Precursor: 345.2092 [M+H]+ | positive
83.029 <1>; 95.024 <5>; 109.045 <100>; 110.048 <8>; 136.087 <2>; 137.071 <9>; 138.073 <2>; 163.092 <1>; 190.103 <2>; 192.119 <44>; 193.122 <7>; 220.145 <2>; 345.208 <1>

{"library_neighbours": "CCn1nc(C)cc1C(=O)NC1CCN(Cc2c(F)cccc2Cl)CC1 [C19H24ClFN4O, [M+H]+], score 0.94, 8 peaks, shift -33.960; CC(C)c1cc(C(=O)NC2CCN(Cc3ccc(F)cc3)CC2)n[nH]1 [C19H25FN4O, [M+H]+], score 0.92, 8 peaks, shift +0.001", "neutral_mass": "344.2012", "candidate_formulas": "C19H25FN4O (+2.0 ppm), C18H30ClFN2O (-3.3 ppm), C13H27F3N4O3 (-4.7 ppm); 33 CHNOPSFCl formulas within 10 ppm", "formula": "C19H25FN4O", "fragments": "192.119 C12H15FN+, 137.071 C7H9N2O+, 109.045 C7H6F+", "name": "N-{1-[(2-fluorophenyl)methyl]piperidin-4-yl}-1-(propan-2-yl)-1H-pyrazole-3-carboxamide", "smiles": "C(C)(C)n1ccc(C(=O)NC2CCN(Cc3ccccc3F)CC2)n1", "instrument": "Bruker timsTOF Pro 2", "collision_energy": "40 eV", "ccs": "186.5"}
